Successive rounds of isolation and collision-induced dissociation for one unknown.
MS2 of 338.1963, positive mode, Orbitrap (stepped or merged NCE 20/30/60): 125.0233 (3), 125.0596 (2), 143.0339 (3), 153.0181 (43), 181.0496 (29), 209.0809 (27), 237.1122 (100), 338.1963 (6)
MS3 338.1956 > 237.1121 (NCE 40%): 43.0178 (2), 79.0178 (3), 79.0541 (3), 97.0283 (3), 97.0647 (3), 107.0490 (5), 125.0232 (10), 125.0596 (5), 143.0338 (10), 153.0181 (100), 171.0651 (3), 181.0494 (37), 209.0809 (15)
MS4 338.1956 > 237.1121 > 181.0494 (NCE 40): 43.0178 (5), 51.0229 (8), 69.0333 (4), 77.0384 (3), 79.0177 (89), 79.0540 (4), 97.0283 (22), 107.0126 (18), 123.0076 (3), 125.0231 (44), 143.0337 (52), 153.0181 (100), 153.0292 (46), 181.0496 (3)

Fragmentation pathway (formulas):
C18H28NO5+ -(C5H11NO)-> C13H17O4+ -(C4H8)-> C9H9O4+
Q: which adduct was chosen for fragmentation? [M+H]+
Molecular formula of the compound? C18H27NO5
Candidate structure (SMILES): CCOc1cc(C(=O)NCC2CCCO2)cc(OCC)c1OCC
Structure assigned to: 3,4,5-triethoxy-N-(tetrahydro-2-furanylmethyl)benzamide
